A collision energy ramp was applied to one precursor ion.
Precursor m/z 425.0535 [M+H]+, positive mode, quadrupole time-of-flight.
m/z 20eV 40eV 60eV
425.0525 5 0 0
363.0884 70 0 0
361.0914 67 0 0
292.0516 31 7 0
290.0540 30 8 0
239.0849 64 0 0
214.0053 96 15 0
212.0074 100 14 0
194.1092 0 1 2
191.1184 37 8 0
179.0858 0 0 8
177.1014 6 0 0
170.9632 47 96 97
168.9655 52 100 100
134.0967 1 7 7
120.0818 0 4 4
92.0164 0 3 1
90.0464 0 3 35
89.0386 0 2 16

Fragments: 239.0849 C11H15N2O2S+, 191.1184 C11H15N2O+, 168.9655 C7H6Br+, 90.0464 C7H6+, 89.0386 C7H5+
Formula: C18H21BrN2O3S
Smiles: Cc1cccc(C)c1NC(=O)CN(C)S(=O)(=O)Cc1cccc(Br)c1
